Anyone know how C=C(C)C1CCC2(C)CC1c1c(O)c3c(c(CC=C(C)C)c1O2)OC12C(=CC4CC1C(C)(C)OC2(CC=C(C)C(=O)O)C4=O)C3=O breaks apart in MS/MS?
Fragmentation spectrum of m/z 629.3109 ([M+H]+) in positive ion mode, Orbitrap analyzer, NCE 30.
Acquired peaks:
213.0546 (0.15) "C13H9O3+"
213.0908 (0.28) "C14H13O2+"
229.1223 (0.24) "C15H17O2+"
255.1013 (0.30) "C16H15O3+"
273.1489 (0.24) "C17H21O3+"
299.1280 (0.46) "C18H19O4+"
419.2219 (0.11) "C27H31O4+"
447.1807 (0.09) "C27H27O6+"
462.2036 (0.18) "C28H30O6+"
487.1751 (0.70) "C29H27O7+"
509.2321 (0.15) "C33H33O5+"
527.2424 (1.00) "C33H35O6+"
545.2531 (0.65) "C33H37O7+"
561.2477 (0.09) "C33H37O8+"
573.2480 (0.42) "C34H37O8+"
601.3161 (0.14) "C37H45O7+"
